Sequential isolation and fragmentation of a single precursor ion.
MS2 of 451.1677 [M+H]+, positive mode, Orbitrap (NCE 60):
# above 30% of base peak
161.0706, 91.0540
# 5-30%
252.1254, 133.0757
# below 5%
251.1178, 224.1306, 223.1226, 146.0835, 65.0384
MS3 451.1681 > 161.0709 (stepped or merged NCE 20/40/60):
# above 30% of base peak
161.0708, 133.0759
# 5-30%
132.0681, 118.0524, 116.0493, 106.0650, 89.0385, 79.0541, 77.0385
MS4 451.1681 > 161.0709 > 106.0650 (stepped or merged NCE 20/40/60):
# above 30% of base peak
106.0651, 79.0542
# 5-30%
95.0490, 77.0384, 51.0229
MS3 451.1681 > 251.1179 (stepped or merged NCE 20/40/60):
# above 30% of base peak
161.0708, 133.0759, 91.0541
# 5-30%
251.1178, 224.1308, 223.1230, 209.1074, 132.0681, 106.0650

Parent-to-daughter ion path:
C25H27N2O4S+ -(C16H18O3S)-> C9H9N2O+ -(C2HNO)-> C7H8N+
C25H27N2O4S+ -(C9H12O3S)-> C16H15N2O+
FORMULA: C25H26N2O4S
SMILES: CCOc1ccc(C)cc1S(=O)(=O)Nc1ccc2c(c1)CCC(=O)N2Cc1ccccc1
